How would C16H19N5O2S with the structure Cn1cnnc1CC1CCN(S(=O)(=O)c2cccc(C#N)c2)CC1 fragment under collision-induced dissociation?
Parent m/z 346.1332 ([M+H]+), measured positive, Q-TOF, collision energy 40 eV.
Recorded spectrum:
intense, over 30% | 346.134 97.064 124.088
moderate, 5 to 30% | 98.072 120.081 138.103 144.056 145.059 136.088 151.099 164.118 134.072 84.057 110.072 123.080 122.073
CCS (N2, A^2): 184.2
